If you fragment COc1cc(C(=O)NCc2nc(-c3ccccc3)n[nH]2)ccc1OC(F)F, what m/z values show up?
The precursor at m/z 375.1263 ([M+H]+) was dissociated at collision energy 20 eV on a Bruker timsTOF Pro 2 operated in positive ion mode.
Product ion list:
m/z (Th): 158.0718 201.0365 357.1162 375.1266
Intensity: 0.13 1.00 0.05 0.90
ion: [C9H8N3+] [C9H7F2O3+] [C18H15F2N4O2+] [C18H17F2N4O3+]
